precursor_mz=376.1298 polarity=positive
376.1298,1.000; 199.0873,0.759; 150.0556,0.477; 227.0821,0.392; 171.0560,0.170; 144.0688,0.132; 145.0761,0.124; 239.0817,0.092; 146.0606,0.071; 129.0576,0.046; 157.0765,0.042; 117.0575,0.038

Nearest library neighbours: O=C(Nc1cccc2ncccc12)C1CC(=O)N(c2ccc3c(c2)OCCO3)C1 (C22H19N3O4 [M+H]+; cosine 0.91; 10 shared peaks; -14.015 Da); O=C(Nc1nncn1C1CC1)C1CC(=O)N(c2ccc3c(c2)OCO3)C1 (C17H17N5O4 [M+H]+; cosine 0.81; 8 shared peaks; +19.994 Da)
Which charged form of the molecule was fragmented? [M+H]+
Formulas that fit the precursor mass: C10H22FN5O7S (+0.3 ppm), C21H17N3O4 (+1.6 ppm), C20H20F2NO2P (+6.8 ppm), C13H24F2NO7P (-8.9 ppm), C11H27ClN5O3PS (-9.5 ppm); 112 CHNOPSFCl formulas within 10 ppm
Neutral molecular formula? C21H17N3O4
Fragment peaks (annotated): 227.0821 C13H11N2O2+; 199.0873 C12H11N2O+; 150.0556 C8H8NO2+
What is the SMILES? O=C(Nc1cccc2cnccc12)C1CC(=O)N(c2ccc3c(c2)OCO3)C1
Compound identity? 1-(1,3-dioxaindan-5-yl)-N-(isoquinolin-5-yl)-5-oxopyrrolidine-3-carboxamide
Instrument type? Bruker timsTOF Pro 2
CE: stepped 20/40/60 eV
Collision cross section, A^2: 190.3
